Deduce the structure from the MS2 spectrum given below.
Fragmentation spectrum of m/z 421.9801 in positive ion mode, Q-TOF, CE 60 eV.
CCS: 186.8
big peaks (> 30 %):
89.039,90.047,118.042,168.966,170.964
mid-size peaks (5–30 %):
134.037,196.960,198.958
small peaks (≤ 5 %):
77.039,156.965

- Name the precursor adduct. [M+H]+
- Which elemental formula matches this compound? C16H12BrN3O4S
- Proposed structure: O=S(=O)(Nc1nnc(-c2ccccc2)o1)c1cc(Br)cc2c1OCC2
